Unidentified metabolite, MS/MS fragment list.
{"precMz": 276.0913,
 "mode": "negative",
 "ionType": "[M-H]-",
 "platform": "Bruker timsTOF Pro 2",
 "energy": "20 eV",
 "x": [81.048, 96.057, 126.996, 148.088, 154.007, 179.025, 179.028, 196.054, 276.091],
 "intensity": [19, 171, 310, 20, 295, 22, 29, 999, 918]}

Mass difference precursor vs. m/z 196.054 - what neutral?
C4H4N2
Chemical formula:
C14H16ClN3O
Which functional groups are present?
secondary amine, benzene ring, imidazole, aryl chloride
Which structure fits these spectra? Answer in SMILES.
Clc1cccc2c1OCCCC2NCc1ncc[nH]1
